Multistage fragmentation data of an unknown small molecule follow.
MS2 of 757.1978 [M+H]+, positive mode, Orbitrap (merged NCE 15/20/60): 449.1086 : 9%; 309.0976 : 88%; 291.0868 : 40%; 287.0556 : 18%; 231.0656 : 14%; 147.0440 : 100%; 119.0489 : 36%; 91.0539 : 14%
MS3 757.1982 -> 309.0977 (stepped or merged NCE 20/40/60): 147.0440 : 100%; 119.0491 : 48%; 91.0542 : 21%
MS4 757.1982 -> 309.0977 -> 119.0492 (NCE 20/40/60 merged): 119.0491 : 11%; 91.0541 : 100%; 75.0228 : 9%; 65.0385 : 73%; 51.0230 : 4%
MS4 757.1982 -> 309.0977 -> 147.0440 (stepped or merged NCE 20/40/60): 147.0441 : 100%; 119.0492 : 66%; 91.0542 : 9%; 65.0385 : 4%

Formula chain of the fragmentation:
C36H37O18+ -(C21H20O11)-> C15H17O7+ -(C7H10O6)-> C8H7O+
C36H37O18+ -(C21H20O11)-> C15H17O7+ -(C6H10O5)-> C9H7O2+
1. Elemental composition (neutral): C36H36O18
2. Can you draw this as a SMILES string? O=C(C=Cc1ccc(O)cc1)OC1C(Oc2c(-c3ccc(O)cc3)oc3cc(OC4OC(CO)C(O)C(O)C4O)cc(O)c3c2=O)OC(CO)C(O)C1O
3. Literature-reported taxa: Ononis vaginalis, Allium victorialis
